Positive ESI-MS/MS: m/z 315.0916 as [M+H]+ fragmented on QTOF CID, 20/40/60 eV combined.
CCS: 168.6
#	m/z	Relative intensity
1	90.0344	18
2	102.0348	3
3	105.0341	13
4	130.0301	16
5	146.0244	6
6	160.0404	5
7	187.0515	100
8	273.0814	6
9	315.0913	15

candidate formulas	C15H14N4O2S (+1.8 ppm), C10H14F4N4OS (+6.0 ppm), C12H20F2O3S2 (+6.8 ppm), C17H12F2N2O2 (-7.5 ppm), C19H16ClFO (-9.7 ppm); 66 CHNOPSFCl formulas within 10 ppm
formula	C15H14N4O2S
smiles	CCc1cnc(NC(=O)c2ccccc2-c2nnc(C)o2)s1
